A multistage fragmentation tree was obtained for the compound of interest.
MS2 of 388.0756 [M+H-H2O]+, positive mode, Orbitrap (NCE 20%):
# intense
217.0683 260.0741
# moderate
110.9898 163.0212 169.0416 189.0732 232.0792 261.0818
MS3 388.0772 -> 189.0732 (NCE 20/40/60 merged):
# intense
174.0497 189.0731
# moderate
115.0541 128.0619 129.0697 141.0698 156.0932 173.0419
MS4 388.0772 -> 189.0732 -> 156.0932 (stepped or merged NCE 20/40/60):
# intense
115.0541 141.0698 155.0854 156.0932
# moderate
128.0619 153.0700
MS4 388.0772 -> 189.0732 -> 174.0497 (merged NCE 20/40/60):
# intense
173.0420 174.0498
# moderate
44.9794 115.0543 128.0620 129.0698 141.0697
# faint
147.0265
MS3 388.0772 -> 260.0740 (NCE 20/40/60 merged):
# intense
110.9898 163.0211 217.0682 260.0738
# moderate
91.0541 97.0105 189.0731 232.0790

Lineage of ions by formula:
C20H19ClNO3S+ -(C6H5ClO)-> C14H14NO2S+
- Which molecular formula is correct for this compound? C20H20ClNO4S
- What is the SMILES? c1cc(-c2ccc(C(O)CNC(=O)C(C)(C)Oc3ccc(Cl)cc3)o2)cs1
